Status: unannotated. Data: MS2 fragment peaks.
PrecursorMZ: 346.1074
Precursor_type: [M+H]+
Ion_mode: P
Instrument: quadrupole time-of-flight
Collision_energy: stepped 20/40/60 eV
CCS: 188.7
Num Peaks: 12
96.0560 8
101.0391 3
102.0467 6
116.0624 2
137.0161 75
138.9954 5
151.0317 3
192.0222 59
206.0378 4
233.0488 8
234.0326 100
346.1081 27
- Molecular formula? C16H16ClN5O2
- Propose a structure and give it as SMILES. c1cc(Cl)ccc1-c1cnc(CCC(=O)NC(C)c2nc[nH]n2)o1
